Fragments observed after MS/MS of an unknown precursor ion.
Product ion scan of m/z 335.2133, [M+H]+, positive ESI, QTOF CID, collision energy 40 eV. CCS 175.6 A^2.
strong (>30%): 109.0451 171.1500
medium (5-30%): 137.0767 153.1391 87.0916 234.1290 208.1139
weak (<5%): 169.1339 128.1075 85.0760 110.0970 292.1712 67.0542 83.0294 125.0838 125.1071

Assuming [M+H]+, subtracting the adduct gives 335.2133 - 1.0073 = 334.2060 Da for the neutral.
Taking C19H27FN2O2 from the 19 candidates at 10 ppm (+1.1 ppm error, RDBE 7).
Sub-formulas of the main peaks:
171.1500 C9H19N2O+, loss of C10H9FO
153.1391 C9H17N2+, loss of C10H11FO2
137.0767 C9H10F+, loss of C10H18N2O2
109.0451 C7H6F+, loss of C12H22N2O2; fluorobenzyl
87.0916 C4H11N2+, loss of C15H17FO2
Explained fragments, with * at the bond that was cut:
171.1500 *N1CCN(C2CCCC2O)CC1
153.1391 *C1CCCC1N1CCN(*)CC1
137.0767 *C(C)Cc1cccc(F)c1
109.0451 *Cc1cccc(F)c1
Spectrum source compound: CC(Cc1cccc(F)c1)C(=O)N1CCN(C2CCCC2O)CC1, C19H27FN2O2.
